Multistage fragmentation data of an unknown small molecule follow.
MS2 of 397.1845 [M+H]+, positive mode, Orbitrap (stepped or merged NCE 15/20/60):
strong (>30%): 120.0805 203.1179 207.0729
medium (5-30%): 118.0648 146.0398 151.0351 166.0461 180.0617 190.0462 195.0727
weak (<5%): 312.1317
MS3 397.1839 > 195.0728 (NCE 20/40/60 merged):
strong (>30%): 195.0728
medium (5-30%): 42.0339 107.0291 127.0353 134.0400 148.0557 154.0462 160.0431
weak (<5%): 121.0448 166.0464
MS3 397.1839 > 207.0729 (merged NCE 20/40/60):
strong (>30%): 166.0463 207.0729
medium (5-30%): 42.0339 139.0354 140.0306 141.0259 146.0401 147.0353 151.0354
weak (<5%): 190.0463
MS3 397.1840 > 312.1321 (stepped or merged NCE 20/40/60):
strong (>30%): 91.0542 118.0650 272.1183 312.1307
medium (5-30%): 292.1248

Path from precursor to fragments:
C22H23F2N4O+ -(C12H14N2O)-> C10H9F2N2+
C22H23F2N4O+ -(C11H14N2O)-> C11H9F2N2+
C22H23F2N4O+ -(C4H7NO)-> C18H16F2N3+
{"formula": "C22H22F2N4O", "smiles": "Cn1cc(CNc2cccc(CN3CCCC3=O)c2)c(-c2cc(F)ccc2F)n1"}
